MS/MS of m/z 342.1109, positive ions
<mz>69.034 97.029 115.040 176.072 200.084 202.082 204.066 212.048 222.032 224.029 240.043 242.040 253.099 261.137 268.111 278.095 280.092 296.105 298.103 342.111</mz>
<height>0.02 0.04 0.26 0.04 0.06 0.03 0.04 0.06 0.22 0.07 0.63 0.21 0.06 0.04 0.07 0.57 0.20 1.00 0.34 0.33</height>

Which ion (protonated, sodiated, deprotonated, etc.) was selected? [M+H]+. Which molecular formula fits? C16H20ClNO5. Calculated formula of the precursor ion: C16H21ClNO5+. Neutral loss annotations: CH2O2 (formic acid (or H2O + CO)) to 296.105. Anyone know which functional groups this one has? carboxylic acid; amide; benzene ring; aryl chloride. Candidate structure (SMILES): CC(C)COc1ccc(NC(=O)C2(C(=O)O)CCCO2)cc1Cl. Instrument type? Bruker timsTOF Pro 2. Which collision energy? 20 eV. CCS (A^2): 186.3.
